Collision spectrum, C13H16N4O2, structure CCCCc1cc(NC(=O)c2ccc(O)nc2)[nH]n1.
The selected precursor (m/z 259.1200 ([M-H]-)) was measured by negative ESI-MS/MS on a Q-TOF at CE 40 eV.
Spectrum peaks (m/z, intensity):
94.031 (19, C5H4NO-), 119.025 (3, C6H3N2O-), 121.028 (38), 135.020 (3, C6H3N2O2-), 138.103 (3, C7H12N3-), 164.083 (100, C8H10N3O-), 241.110 (2, C13H13N4O-)
CCS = 166.2
